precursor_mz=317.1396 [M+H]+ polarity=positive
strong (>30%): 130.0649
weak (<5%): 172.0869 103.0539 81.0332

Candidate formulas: C19H16N4O (-0.3 ppm), C11H20N6O3S (+1.8 ppm), C12H22F2O7 (-3.3 ppm), C10H25ClN4O3S (-4.0 ppm); 25 CHNOPSFCl formulas within 5 ppm. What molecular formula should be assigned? C19H16N4O. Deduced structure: O=C(Cn1ccc2ccccc21)Nc1ccc(-c2ccn[nH]2)cc1. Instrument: Orbitrap ID-X. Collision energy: NCE 60%.
